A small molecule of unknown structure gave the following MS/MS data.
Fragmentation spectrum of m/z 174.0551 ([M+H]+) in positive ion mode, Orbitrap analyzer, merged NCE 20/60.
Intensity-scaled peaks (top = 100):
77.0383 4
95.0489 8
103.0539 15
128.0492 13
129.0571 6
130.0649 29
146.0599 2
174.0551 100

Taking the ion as [M+H]+, the neutral mass is 174.0551 - 1.0073 = 173.0478 Da.
There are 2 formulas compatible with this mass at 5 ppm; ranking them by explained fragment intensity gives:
C10H7NO2 +0.8 ppm, 100%
C5H10F3NS -4.5 ppm, 0%
m/z 130.0649 unexplained by C5H10F3NS; explained by C10H7NO2 as C9H8N+.
Top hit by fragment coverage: C10H7NO2 [+0.8 ppm, RDBE 8]
The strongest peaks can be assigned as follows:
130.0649 C9H8N+, loss of carbon dioxide (CO2)
129.0571 C9H7N+, loss of CHO2
128.0492 C9H6N+, loss of formic acid (or H2O + CO) (CH2O2)
77.0383 C6H5+, loss of C4H3NO2; phenyl
Substructure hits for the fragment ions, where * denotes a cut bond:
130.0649 *c1ccc2ncccc2c1
129.0571 *c1ccc2ncccc2c1
128.0492 *c1ccc2ncccc2c1
Answer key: Quinoline-6-carboxylic acid (C10H7NO2); SMILES O=C(O)c1ccc2ncccc2c1
